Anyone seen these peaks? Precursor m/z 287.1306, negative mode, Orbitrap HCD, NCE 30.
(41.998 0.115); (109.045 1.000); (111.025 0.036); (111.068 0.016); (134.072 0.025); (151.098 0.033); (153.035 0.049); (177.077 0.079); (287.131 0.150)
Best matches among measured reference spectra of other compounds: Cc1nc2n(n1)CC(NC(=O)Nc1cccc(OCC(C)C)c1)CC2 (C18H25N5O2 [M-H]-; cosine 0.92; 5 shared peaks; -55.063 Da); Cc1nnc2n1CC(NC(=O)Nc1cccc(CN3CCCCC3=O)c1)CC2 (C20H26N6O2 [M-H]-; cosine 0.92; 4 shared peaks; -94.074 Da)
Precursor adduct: [M-H]-
Formula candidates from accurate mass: C10H17F5N4 (+1.9 ppm), C15H17FN4O (-2.6 ppm), C7H19ClF2N8 (-3.6 ppm); 12 CHNOPSFCl formulas within 5 ppm
Deduce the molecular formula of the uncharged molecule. C15H17FN4O
Exercise: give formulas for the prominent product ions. 177.077 C8H9N4O-; 151.098 C7H11N4-; 109.045 C7H6F-; 41.998 CNO-
Do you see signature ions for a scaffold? 41.998 = cyanate
Substructure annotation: amide, benzene ring, aryl fluoride
Inferred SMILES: Cc1nc2n(n1)CC(NC(=O)Cc1ccc(F)cc1)CC2
